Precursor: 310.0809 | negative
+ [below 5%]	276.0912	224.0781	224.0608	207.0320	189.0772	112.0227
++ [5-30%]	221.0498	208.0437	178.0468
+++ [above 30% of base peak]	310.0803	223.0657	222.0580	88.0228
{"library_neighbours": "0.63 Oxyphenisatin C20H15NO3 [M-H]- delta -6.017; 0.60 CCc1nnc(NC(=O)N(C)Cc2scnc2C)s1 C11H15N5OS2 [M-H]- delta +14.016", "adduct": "[M-H]-", "formula": "C12H17N5OS2", "fragments": "112.0227 C5H6NS-", "groups": "urea, thiazole", "smiles": "CCc1cnc(CN(C)C(=O)Nc2nnc(CC)s2)s1", "instrument": "Bruker timsTOF Pro 2", "collision_energy": "20 eV", "ccs": "177.5"}
